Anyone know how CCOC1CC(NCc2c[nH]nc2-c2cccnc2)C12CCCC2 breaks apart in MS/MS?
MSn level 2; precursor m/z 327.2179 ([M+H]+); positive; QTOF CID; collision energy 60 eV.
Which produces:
(131.0619, 100)|(118.0539, 88)|(130.0660, 83)|(79.0546, 77) C6H7+|(77.0389, 68) C6H5+|(103.0551, 55) C8H7+|(158.0721, 43) C9H8N3+|(117.0585, 38)
